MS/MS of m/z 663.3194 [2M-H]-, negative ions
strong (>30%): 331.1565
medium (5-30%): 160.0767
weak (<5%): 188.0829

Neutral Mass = 332.1637
Formula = C20H20N4O
Fragments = 331.1565 C20H19N4O-; 160.0767 C10H10NO-
Smiles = Cc1nc(C(NC(=O)C2CC2c2ccccc2)c2ccccc2)n[nH]1
Instrument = Bruker timsTOF Pro 2
Collision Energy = 40 eV
Ccs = 260.0
